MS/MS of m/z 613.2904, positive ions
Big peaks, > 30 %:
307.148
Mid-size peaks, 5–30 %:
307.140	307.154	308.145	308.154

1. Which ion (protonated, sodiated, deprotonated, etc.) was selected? [2M+H]+
2. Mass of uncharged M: 306.1402
3. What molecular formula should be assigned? C16H22N2O2S
4. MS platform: Bruker timsTOF Pro 2
5. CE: 20 eV
